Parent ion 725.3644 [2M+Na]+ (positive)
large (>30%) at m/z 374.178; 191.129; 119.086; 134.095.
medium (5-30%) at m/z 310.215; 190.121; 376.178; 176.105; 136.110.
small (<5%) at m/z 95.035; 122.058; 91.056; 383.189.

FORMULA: C19H29NO3S
FRAGMENTS: 190.121 C10H17NNaO+; 134.095 C7H13NNa+; 119.086 C9H11+
NAME: 2-[(2,5-dimethylphenyl)methanesulfonyl]-N-(4-methylcyclohexyl)propanamide
SMILES: Cc1ccc(C)c(CS(=O)(=O)C(C)C(=O)NC2CCC(C)CC2)c1
INSTRUMENT: Bruker timsTOF Pro 2
COLLISION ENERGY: 60 eV
CCS: 275.6
